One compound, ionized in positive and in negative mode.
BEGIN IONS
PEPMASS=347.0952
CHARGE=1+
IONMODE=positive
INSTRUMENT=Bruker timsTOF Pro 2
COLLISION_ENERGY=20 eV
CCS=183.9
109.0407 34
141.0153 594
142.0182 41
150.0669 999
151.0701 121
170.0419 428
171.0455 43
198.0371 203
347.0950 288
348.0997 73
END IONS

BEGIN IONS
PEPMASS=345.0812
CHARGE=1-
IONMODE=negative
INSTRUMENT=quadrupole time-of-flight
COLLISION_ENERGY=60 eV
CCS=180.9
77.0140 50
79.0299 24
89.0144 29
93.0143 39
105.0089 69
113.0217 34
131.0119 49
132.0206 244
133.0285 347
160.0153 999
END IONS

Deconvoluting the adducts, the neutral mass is 346.0879 from 347.0952 as [M+H]+, 346.0885 from 345.0812 as [M-H]-.
{"formula": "C16H12F2N4O3", "fragments": "from the [M+H]+ precursor, 198.0371 C9H6F2NO2+, 170.0419 C8H6F2NO+, 141.0153 C7H3F2O+", "smiles": "Cc1noc2ncc(NC(=O)CNC(=O)c3cc(F)cc(F)c3)cc12"}
